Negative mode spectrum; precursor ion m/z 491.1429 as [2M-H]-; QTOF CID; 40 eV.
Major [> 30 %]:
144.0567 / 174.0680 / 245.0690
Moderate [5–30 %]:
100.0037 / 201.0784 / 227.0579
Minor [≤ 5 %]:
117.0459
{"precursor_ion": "C22H19N8O6-", "fragments": "245.0690 C11H9N4O3-; 227.0579 C11H7N4O2-; 201.0784 C10H9N4O-; 174.0680 C9H8N3O-; 144.0567 C8H6N3-; 100.0037 C3H2NO3-", "formula": "C11H10N4O3", "groups": "carboxylic acid; amide; pyridine; pyrazole", "smiles": "O=C(O)CNC(=O)c1cnn(-c2cccnc2)c1"}
